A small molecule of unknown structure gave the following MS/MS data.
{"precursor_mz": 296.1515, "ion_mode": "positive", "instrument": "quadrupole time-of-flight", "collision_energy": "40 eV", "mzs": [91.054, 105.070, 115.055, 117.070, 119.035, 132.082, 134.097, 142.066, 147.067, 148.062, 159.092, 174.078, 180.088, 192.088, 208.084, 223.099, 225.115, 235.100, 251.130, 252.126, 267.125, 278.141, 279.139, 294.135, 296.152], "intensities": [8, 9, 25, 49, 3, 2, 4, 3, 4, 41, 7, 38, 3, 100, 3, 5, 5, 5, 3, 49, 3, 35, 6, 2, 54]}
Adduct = [M+H]+
Formula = C16H17N5O
Smiles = OCCn1ncc2c(N3CCc4ccccc4C3)ncnc21
